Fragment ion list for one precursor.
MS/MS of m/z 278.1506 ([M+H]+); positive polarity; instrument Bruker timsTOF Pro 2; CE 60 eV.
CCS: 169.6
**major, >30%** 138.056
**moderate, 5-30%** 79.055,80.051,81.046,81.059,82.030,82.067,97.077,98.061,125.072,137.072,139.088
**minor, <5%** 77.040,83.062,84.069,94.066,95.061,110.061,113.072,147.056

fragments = 138.056 C7H8NO2+, 137.072 C7H9N2O+, 125.072 C6H9N2O+, 98.061 C5H8NO+, 97.077 C5H9N2+, 82.067 C5H8N+, 80.051 C5H6N+, 79.055 C6H7+
formula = C14H19N3O3
smiles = CC(C)c1cc(C(=O)N2CCN3C(=O)CCC3C2)no1
